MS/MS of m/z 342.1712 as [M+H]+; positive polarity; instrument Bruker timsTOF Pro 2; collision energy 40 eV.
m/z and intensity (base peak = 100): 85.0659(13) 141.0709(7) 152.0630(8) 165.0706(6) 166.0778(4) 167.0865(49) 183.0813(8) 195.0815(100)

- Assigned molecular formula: C20H23NO4
- What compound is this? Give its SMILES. O=C(O)C(CNC(=O)C1CCCCO1)Cc1ccc2ccccc2c1
